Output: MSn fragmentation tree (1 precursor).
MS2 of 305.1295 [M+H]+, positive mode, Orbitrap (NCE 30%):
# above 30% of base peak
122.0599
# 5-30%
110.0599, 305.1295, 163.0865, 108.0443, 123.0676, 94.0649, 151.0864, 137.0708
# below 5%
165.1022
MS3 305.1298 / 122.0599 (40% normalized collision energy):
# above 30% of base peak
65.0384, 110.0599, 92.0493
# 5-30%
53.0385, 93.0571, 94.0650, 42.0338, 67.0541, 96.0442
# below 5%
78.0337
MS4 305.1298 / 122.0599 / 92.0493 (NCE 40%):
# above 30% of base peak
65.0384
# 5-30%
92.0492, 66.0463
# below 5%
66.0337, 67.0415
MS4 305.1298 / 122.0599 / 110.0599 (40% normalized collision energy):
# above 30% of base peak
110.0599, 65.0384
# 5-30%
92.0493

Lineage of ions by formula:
C16H18FN2O3+, minus C9H10FNO2 gives C7H8NO+, minus CH2O gives C6H6N+
C16H18FN2O3+, minus C9H10FNO2 gives C7H8NO+, minus C gives C6H8NO+
- Predicted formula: C16H17FN2O3
- In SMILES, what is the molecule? COc1ncccc1CN(C)C(=O)COc1ccc(F)cc1
- Which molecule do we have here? 2-(4-FLUOROPHENOXY)-N-[(2-METHOXYPYRIDIN-3-YL)METHYL]-N-METHYLACETAMIDE
